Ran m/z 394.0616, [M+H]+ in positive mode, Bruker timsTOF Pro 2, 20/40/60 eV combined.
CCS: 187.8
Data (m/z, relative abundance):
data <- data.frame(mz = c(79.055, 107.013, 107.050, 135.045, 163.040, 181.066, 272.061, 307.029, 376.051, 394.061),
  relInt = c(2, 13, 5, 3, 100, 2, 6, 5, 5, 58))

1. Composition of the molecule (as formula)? C19H17Cl2NO4
2. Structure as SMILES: c1cc(Cl)c(Cl)cc1C1CN(C(=O)c2cccc3c2OCCO3)CCO1
3. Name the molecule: 2-(3,4-dichlorophenyl)-4-(2,3-dihydro-1,4-benzodioxine-5-carbonyl)morpholine
